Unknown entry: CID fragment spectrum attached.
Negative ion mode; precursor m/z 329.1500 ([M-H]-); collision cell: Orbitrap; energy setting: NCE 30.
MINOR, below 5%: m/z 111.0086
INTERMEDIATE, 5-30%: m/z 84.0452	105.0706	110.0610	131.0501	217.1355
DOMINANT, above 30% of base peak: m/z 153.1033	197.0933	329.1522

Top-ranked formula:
C18H22N2O4
Resolved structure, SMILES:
Cc1ccc(CC(=O)N2CCN(C(=O)C3CC3C(=O)O)CC2)cc1
